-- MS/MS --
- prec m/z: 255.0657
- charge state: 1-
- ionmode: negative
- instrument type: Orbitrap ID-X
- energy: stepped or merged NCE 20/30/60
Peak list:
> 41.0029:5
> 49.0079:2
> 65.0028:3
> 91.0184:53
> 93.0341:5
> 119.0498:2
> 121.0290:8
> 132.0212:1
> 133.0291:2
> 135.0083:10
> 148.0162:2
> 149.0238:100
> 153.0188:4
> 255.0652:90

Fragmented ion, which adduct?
[M-H]-
What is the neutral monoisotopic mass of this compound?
256.0736
Candidate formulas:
C13H14F2OS (-1.4 ppm), C15H12O4 (-2.3 ppm), C6H11F3N6S (+4.6 ppm), C8H12N6O2S (-5.0 ppm); 15 CHNOPSFCl formulas within 5 ppm
Top-ranked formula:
C15H12O4
m/z 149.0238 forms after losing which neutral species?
C7H6O
Which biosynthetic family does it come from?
Shikimates and Phenylpropanoids / Isoflavonoids
Structure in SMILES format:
O=C1c2ccc(O)cc2OCC1c1ccc(O)cc1
Compound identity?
dihydrodaidzein
